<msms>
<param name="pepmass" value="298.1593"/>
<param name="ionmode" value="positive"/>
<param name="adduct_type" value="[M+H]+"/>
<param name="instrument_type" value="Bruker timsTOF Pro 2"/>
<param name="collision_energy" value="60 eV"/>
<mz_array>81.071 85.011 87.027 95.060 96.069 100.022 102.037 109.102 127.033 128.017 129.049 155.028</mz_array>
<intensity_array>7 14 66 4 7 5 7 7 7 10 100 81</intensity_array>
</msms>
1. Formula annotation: C14H23N3O2S
2. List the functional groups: alcohol; urea; thiazole
3. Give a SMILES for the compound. Cc1nc(NC(=O)NCC2(CCO)CCCC2)sc1C
